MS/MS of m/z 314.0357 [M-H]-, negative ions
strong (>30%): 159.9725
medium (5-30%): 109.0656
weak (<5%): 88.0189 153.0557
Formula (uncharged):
C14H15Cl2NO3
Formula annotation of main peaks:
159.9725 C6H4Cl2N-, 109.0656 C7H9O-, 88.0189 C6H2N-
Moieties:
carboxylic acid; amide; benzene ring; aryl chloride
SMILES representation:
O=C(O)C1CCCCC1C(=O)Nc1cc(Cl)cc(Cl)c1
Name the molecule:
(1R,2S)-VU0155041
Instrument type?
Orbitrap ID-X
Energy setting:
60% (normalized)
